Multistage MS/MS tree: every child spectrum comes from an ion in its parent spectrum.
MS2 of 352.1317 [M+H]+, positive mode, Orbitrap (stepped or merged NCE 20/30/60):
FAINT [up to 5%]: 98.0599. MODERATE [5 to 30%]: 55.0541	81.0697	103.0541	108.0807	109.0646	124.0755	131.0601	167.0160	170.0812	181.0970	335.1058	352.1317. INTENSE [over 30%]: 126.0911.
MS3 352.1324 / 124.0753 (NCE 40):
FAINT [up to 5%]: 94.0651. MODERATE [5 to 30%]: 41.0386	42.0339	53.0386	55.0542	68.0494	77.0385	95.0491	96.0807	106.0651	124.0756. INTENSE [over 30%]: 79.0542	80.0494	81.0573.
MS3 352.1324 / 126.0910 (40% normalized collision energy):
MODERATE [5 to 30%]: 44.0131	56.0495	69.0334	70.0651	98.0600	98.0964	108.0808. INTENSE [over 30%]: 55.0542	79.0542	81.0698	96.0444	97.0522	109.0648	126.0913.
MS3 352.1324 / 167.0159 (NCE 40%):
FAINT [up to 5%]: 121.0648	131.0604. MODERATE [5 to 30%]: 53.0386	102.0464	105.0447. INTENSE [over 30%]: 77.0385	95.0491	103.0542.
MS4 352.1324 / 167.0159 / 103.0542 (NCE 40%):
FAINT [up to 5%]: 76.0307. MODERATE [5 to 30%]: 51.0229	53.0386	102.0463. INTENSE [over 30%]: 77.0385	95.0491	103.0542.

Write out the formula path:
C16H22N3O4S+, minus C9H12N2O3S gives C7H10NO+
C16H22N3O4S+, minus C9H10N2O3S gives C7H12NO+
C16H22N3O4S+, minus C8H15N3O2 gives C8H7O2S+, minus O2S gives C8H7+
Question: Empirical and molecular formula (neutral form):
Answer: C16H21N3O4S
Question: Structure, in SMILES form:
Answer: CC1=C(CC)C(=O)N(C(=O)NCCc2ccc(S(N)(=O)=O)cc2)C1
